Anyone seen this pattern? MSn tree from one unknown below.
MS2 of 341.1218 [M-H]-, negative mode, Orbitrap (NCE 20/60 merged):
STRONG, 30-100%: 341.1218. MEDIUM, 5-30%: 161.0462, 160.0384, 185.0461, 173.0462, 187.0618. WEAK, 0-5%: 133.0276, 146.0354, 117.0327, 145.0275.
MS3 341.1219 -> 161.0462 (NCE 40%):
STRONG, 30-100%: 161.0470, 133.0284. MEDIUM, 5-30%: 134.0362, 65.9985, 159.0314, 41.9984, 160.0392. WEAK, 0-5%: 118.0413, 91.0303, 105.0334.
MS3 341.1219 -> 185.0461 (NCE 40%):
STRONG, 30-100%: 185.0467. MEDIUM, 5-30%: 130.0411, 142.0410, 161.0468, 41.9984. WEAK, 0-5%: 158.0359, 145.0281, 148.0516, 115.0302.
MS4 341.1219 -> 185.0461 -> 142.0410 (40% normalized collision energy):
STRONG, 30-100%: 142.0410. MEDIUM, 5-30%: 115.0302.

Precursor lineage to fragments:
C18H15F2N4O- -(C11H10F2)-> C7H5N4O-
C18H15F2N4O- -(C9H10F2)-> C9H5N4O- -(CHNO)-> C8H4N3-
Which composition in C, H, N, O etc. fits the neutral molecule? C18H16F2N4O. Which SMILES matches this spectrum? O=c1[nH]cnc2c(N3CCC(c4ccc(F)c(F)c4)CC3)nccc12.
